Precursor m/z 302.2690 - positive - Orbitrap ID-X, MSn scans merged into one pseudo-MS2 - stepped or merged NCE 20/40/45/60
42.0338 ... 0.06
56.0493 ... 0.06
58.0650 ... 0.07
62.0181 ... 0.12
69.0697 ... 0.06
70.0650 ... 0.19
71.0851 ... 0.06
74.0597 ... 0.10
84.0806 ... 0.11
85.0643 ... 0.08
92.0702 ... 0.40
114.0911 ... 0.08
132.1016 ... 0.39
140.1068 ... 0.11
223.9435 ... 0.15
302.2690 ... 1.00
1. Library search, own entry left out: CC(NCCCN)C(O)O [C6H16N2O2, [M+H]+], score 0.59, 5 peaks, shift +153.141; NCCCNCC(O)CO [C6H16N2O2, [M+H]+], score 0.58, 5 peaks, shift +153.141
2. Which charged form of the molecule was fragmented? [M+H]+
3. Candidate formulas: C17H35NO3 (+0.1 ppm)
4. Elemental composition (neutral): C17H35NO3
5. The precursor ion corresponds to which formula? C17H36NO3+
6. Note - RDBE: 1
7. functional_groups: alcohol, tertiary amine, piperidine
8. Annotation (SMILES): CCC(C)(C)OCC(O)CN1C(C)(C)CC(O)CC1(C)C
